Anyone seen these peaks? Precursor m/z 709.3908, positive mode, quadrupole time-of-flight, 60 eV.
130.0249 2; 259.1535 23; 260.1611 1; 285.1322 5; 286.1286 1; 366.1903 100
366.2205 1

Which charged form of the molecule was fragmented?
[2M+Na]+
Formula:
C18H25N5O2
Which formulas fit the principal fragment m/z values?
366.1903 C18H25N5NaO2+; 285.1322 C13H18N4NaO2+; 259.1535 C12H20N4NaO+
Structural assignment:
CCN1C(=O)CCC(CNC(=O)c2[nH]ccc2C)C1c1cnn(C)c1
